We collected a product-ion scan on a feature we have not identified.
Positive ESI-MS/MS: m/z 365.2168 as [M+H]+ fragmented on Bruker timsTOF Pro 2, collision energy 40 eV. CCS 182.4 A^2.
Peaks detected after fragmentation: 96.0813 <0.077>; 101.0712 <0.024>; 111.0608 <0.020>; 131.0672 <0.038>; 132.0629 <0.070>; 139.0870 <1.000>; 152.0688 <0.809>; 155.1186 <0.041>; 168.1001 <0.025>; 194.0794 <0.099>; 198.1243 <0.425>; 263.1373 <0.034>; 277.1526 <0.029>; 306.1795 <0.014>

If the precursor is [M+H]+, then M = 365.2168 - 1.0073 = 364.2095 Da.
At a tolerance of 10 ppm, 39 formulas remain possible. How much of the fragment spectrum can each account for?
C11H25FN10O3 0.0 ppm, 100%
C16H27F3N4O2 +2.5 ppm, 100%
C14H24N10O2 +3.2 ppm, 99%
Coverage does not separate C16H27F3N4O2 from C11H25FN10O3; the formula is C16H27F3N4O2 (+2.5 ppm, RDBE 4).
Peak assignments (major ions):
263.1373 C12H18F3N2O+, loss of C4H10N2O
198.1243 C9H16N3O2+, loss of C7H12F3N
194.0794 C8H11F3NO+, loss of C8H17N3O
155.1186 C8H15N2O+, loss of C8H13F3N2O
152.0688 C6H9F3N+, loss of C10H19N3O2
139.0870 C7H11N2O+, loss of C9H17F3N2O
132.0629 C6H8F2N+, loss of C10H20FN3O2
131.0672 C7H9F2+, loss of C9H19FN4O2
96.0813 C6H10N+, loss of C10H18F3N3O2
Observed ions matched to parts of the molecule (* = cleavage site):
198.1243 *C(=O)NC1CCN(CC(=O)NC)CC1
194.0794 *C(=O)N1CCC(C(F)(F)F)C1(C)C
155.1186 *C1CCN(CC(=O)NC)CC1
Result: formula C16H27F3N4O2, SMILES CNC(=O)CN1CCC(NC(=O)N2CCC(C(F)(F)F)C2(C)C)CC1
